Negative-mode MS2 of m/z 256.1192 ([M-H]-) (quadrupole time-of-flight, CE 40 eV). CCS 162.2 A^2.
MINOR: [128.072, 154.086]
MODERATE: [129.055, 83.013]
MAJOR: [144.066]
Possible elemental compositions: C12H19NO5 (+0.6 ppm), C10H21F2NO2S (+1.4 ppm), C13H23NS2 (-2.8 ppm), C7H20ClN5O3 (+3.9 ppm), C10H16FN5O2 (-9.0 ppm); 9 CHNOPSFCl formulas within 10 ppm
Elemental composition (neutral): C12H19NO5
Note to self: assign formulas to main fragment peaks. 144.066 C6H10NO3-, 129.055 C6H9O3-, 83.013 C4H3O2-
Total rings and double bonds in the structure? 4
Predicted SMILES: O=C(O)CC1COCCN1C(=O)COCC1CC1
